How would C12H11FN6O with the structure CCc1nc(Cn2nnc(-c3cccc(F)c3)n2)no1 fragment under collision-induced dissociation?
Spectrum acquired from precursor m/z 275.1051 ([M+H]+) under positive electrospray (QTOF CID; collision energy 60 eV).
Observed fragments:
strong, above 30% of base peak: 95.0302 [C6H4F+], 122.0407. medium, 5-30%: 74.0159, 75.0243, 80.0503, 81.0580, 111.0563 [C5H7N2O+]. weak, below 5%: 134.0424.
